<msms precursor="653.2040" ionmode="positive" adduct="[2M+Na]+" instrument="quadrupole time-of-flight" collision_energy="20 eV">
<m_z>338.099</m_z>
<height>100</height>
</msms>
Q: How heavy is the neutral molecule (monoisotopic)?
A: 315.1082
Q: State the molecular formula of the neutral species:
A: C15H16F3NO3
Q: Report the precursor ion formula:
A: C30H32F6N2NaO6+
